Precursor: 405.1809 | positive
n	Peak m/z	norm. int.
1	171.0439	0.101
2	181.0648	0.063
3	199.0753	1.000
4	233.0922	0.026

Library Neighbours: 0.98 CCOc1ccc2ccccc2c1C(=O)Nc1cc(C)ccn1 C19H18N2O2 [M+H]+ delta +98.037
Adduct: [M+H]+
Neutral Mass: 404.1736
Formula: C24H24N2O4
Precursor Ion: C24H25N2O4+
Groups: amide; lactam; methoxy; benzene ring
Smiles: CCOc1ccc2ccccc2c1C(=O)Nc1ccc(N2CCCC2=O)c(OC)c1
Instrument: Orbitrap ID-X
Collision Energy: 30% (normalized)
